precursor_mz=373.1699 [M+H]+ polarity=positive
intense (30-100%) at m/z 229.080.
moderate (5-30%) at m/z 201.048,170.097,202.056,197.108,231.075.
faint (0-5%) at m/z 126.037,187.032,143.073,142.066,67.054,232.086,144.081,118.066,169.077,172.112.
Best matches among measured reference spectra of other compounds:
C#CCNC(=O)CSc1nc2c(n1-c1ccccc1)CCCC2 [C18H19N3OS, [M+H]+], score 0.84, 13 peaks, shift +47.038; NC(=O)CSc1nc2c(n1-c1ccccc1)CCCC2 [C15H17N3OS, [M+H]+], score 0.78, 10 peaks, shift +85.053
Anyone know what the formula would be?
C19H24N4O2S
Which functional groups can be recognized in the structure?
amide; imide; urea; thioether; benzene ring; imidazole
Assigned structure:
CC(C)C(Sc1nc2c(n1-c1ccccc1)CCCC2)C(=O)NC(N)=O
Which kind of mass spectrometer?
Bruker timsTOF Pro 2
CE:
60 eV
CCS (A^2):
189.8
